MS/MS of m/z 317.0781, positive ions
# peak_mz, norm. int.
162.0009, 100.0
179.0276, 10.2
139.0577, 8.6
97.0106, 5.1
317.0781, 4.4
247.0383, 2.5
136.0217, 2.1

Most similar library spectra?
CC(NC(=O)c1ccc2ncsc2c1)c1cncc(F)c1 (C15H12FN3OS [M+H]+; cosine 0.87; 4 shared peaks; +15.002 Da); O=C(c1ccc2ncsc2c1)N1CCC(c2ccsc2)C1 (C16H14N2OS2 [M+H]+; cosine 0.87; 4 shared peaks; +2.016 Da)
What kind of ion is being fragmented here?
[M+H]+
State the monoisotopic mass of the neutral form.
316.0704
Assigned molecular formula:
C16H16N2OS2
Annotated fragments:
179.0276 C8H7N2OS+; 162.0009 C8H4NOS+; 139.0577 C8H11S+
Deduced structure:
CC(C)(CNC(=O)c1ccc2ncsc2c1)c1ccsc1
MS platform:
Orbitrap ID-X
Collision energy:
NCE 30
